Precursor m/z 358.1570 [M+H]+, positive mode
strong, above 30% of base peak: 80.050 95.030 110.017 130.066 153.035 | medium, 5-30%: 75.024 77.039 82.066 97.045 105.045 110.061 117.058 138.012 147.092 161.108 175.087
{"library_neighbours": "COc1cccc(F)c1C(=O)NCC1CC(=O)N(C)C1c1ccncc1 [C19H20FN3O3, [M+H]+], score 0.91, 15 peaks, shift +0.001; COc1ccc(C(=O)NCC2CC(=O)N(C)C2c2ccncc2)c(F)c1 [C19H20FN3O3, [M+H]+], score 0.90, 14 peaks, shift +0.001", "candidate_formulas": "C19H20FN3O3 (+2.4 ppm), C15H24F4NO2P (+4.6 ppm), C14H29ClNO5P (+7.1 ppm), C17H20ClN7 (+8.0 ppm), C12H25F2N5OS2 (+8.0 ppm); 68 CHNOPSFCl formulas within 10 ppm", "formula": "C19H20FN3O3", "fragments": "153.035 C8H6FO2+; 130.066 C9H8N+; 97.045 C6H6F+; 95.030 C6H4F+; 82.066 C5H8N+", "smiles": "COc1ccc(F)cc1C(=O)NCC1CC(=O)N(C)C1c1ccncc1", "instrument": "Bruker timsTOF Pro 2", "collision_energy": "60 eV", "ccs": "191.6"}
